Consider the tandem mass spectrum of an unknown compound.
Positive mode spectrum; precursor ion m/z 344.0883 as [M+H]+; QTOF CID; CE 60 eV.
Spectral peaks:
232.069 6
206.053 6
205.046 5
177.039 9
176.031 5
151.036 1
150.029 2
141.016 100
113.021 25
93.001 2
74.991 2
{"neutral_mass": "343.0802", "formula": "C14H15F2N3O3S", "rdbe": "8", "smiles": "CCS(=O)(=O)CCn1ccc(NC(=O)c2cc(F)ccc2F)n1", "name": "N-{1-[2-(ethanesulfonyl)ethyl]-1H-pyrazol-3-yl}-2,5-difluorobenzamide"}
